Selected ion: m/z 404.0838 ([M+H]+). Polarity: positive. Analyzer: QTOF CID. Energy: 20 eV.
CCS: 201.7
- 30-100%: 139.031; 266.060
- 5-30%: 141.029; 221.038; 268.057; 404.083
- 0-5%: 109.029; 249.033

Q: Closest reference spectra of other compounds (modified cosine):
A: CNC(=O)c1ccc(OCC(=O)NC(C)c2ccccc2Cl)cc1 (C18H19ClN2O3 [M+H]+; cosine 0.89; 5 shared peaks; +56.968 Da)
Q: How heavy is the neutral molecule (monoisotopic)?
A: 403.0757
Q: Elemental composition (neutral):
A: C19H18ClN3O3S
Q: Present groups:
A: amide, benzene ring, furan, thiazole, aryl chloride
Q: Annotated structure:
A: c1(CC(=O)NC(C)c2ccc(Cl)cc2)csc(NC(=O)c2ccoc2C)n1
